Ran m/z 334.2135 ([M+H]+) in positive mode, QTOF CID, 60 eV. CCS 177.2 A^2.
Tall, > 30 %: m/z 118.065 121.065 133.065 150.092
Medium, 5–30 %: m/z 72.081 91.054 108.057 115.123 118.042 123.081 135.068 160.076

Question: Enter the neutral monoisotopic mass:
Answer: 333.2052
Question: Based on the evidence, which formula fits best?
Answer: C18H27N3O3
Question: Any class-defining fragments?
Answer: 91.054 = benzyl/tropylium
Question: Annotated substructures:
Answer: amide, methoxy, tertiary amine, benzene ring, piperazine
Question: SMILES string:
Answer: C1CN(C(=O)C(Cc2cccc(OC)c2)NC(C)=O)C(C)CN1C
